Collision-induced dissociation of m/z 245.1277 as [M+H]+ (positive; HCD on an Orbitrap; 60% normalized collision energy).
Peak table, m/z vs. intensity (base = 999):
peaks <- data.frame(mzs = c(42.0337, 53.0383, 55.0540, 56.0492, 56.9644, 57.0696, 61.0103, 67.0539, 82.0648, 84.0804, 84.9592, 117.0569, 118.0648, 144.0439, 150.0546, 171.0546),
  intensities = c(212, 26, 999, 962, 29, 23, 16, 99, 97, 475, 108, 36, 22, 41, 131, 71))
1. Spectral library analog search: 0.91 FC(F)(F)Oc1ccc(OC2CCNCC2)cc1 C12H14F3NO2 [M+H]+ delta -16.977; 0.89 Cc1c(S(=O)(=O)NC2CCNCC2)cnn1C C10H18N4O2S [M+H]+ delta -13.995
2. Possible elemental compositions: C9H16F4N2O (+2.2 ppm), C14H16N2O2 (-3.1 ppm), C6H18ClFN6O (-4.3 ppm); 6 CHNOPSFCl formulas within 5 ppm
3. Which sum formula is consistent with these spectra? C14H16N2O2
4. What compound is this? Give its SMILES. O=C(O)c1ccc2[nH]cc(C3CCNCC3)c2c1
